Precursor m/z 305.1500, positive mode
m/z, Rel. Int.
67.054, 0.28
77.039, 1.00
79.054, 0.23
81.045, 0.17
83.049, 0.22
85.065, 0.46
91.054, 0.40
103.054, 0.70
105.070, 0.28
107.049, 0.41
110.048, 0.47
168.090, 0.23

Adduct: [M+H]+
Candidate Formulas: C16H26ClFS (-0.2 ppm), C16H20N2O4 (+1.4 ppm), C13H24ClF3O2 (+3.4 ppm), C14H25FN2S2 (-5.2 ppm); 29 CHNOPSFCl formulas within 10 ppm
Formula: C16H20N2O4
Fragments: 110.048 C5H6N2O+, 107.049 C7H7O+, 103.054 C8H7+, 85.065 C5H9O+, 77.039 C6H5+
Smiles: OCCc1ccc(OCc2nnc(C3CCCOC3)o2)cc1
Instrument: Bruker timsTOF Pro 2
Collision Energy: 60 eV
Ccs: 169.0
